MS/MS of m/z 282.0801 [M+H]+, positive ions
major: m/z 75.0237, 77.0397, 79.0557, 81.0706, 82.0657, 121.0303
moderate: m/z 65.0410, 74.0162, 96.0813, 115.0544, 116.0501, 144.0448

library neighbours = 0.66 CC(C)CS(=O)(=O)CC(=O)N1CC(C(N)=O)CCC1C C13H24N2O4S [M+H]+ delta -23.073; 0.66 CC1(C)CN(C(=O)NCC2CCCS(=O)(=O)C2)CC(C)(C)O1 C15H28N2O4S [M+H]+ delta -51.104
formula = C13H15NO4S
smiles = c1cc(S(=O)(=O)N(CC=C)CC=C)ccc1C(=O)O
instrument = Bruker timsTOF Pro 2
collision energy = 60 eV
ccs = 158.4
